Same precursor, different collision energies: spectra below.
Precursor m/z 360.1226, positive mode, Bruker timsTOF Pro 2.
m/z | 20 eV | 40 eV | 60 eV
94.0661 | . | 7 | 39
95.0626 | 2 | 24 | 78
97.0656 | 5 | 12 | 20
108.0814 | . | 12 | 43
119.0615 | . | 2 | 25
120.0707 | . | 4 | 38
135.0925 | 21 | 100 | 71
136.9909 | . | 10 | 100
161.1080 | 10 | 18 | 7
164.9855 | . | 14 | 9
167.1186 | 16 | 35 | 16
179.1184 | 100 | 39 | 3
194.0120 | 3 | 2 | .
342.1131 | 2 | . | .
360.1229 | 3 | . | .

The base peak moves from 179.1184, C10H15N2O+, at the lowest energy to 136.9909, C6H2ClN2+, at the highest.
Question: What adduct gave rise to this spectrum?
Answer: [M+H]+
Question: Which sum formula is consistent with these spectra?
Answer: C17H18ClN5O2
Question: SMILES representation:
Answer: Cn1cc(C2OCCCC2CNC(=O)c2ncc(C#N)cc2Cl)cn1
